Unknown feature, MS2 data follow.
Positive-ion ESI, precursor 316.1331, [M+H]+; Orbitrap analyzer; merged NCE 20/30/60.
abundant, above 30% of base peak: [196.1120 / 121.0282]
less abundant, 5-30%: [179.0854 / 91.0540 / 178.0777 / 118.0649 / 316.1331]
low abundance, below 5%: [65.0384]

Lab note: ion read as [M+H]+, so M = 316.1331 - 1.0073 = 315.1258 Da.
Within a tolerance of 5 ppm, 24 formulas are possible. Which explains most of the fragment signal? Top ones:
C21H17NO2 -0.3 ppm, 100%
C12H19FN5O2P -0.7 ppm, 100%
C11H15F2N7O2 +0.9 ppm, 100%
C18H18FNO3 -4.0 ppm, 100%
Equal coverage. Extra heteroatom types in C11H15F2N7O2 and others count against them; C21H17NO2 stands (-0.3 ppm, RDBE 14).
The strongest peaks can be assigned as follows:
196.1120 C14H14N+, loss of C7H4O2
179.0854 C14H11+, loss of C7H7NO2
178.0777 C14H10+, loss of C7H8NO2
121.0282 C7H5O2+, loss of C14H13N
118.0649 C8H8N+, loss of C13H10O2
91.0540 C7H7+, loss of C14H11NO2; benzyl/tropylium
65.0384 C5H5+, loss of C16H13NO2
Which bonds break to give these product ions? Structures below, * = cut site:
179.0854 *C(c1ccccc1)C(*)c1ccccc1
178.0777 *C(c1ccccc1)C(*)c1ccccc1
With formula C21H17NO2, the structure that explains the spectrum is Oc1ccccc1C1=NC(c2ccccc2)C(c2ccccc2)O1.
